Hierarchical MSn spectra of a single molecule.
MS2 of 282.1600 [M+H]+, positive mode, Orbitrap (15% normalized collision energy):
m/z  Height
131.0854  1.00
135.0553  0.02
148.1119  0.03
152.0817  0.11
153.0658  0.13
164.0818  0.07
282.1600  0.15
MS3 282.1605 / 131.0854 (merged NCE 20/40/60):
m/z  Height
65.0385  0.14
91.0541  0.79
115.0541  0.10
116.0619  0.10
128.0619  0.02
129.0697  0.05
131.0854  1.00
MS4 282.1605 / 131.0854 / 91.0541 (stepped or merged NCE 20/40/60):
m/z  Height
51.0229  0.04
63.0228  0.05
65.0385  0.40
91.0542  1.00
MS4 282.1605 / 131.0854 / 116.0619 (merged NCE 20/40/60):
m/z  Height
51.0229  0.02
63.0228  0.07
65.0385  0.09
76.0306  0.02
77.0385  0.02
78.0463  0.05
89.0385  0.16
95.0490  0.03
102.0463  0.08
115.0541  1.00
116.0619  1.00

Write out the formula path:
C17H20N3O+, minus C7H9N3O gives C10H11+, minus C3H4 gives C7H7+
C17H20N3O+, minus C7H9N3O gives C10H11+, minus CH3 gives C9H8+
{"formula": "C17H19N3O", "smiles": "O=C(NC(c1ccccc1)C1CC1)c1cc(C2CC2)[nH]n1"}
